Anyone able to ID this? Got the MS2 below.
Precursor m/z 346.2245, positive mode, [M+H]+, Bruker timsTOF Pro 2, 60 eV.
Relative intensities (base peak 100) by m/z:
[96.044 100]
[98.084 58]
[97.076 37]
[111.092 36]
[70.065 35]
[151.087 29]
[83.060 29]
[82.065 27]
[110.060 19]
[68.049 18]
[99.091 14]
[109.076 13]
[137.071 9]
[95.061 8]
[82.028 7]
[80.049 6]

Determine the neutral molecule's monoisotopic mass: 345.2165
Deduce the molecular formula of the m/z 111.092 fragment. C6H11N2+
What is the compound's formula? C18H27N5O2
Degree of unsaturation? 8
Which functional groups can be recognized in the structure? tertiary amine, piperazine, pyrazole
SMILES: Cc1cc(CN2CCN(CC3CCOC3c3ccnn3C)CC2)on1
